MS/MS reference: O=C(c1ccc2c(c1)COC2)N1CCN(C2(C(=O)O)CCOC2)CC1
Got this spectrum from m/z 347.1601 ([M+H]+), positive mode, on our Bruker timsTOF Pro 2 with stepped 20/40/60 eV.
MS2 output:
[[91.055,0.52] (C7H7+);[119.050,0.55] (C8H7O+);[147.044,1.00] (C9H7O2+);[155.118,0.22] (C8H15N2O+);[301.155,0.07] (C17H21N2O3+);[347.160,0.53] (C18H23N2O5+)]
Collision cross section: 188.2
